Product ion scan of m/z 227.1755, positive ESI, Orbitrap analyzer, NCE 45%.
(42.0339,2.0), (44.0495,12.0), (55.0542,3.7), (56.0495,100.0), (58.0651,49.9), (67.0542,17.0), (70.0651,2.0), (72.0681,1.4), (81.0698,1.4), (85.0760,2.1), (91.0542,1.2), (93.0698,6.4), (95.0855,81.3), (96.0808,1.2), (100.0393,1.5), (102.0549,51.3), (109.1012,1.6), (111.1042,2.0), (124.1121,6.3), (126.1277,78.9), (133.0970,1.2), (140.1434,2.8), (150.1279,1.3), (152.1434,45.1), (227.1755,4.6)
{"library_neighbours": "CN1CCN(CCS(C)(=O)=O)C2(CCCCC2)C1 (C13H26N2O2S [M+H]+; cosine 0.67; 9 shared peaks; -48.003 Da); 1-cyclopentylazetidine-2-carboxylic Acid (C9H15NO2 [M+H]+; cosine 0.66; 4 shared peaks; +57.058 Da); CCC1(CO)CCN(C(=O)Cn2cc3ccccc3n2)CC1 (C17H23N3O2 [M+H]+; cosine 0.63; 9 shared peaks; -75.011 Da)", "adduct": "[M+H]+", "formula": "C12H22N2O2", "fragments": "126.1277 C8H16N+, 95.0855 C7H11+, 56.0495 C3H6N+", "smiles": "CN1CCN(CC(=O)O)C2(CCCCC2)C1"}
